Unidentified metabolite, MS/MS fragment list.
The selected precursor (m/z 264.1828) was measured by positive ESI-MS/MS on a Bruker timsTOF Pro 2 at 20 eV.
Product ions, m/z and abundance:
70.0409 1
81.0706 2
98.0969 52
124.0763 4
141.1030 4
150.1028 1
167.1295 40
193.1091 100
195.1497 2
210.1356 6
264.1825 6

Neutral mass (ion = [M+H]+): 264.1828 - 1.0073 = 263.1755 Da.
Formula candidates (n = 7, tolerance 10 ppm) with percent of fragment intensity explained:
C11H26N3O2P -2.8 ppm, 97%
C13H21N5O +3.5 ppm, 100%
C12H26ClN3O -3.5 ppm, 74%
C13H29NS2 +5.2 ppm, 74%
C12H25NO5 +8.6 ppm, 75%
Since C13H21N5O explains more fragment intensity than any rival, it was chosen (+3.5 ppm, RDBE 6).
The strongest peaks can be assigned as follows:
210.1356 C9H16N5O+, loss of C4H6
193.1091 C9H13N4O+, loss of C4H9N
167.1295 C8H15N4+, loss of C5H7NO
141.1030 C7H13N2O+, loss of C6H9N3
98.0969 C6H12N+, loss of C7H10N4O
Give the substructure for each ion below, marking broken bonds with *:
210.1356 *NC(=O)N1CCC(Cn2cncn2)CC1
193.1091 *C(=O)N1CCC(Cn2cncn2)CC1
167.1295 *N1CCC(Cn2cncn2)CC1
98.0969 *CC1CCN(*)CC1
Output: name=N-(but-3-en-2-yl)-4-[(1H-1,2,4-triazol-1-yl)methyl]piperidine-1-carboxamide; formula=C13H21N5O; smiles=C1CN(C(=O)NC(C)C=C)CCC1Cn1cncn1
